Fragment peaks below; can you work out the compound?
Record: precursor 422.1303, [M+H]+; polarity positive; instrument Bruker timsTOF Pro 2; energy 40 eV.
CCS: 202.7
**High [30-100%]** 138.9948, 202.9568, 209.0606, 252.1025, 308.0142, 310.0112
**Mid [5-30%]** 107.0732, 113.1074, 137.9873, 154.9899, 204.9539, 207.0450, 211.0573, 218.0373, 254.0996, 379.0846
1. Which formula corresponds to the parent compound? C20H24ClN3O3S
2. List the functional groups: amide; tertiary amine; aniline nitrogen; sulfonamide; benzene ring; piperazine; aryl chloride
3. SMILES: CCN1CCN(C(=O)c2cc(S(=O)(=O)N(C)c3ccccc3)ccc2Cl)CC1
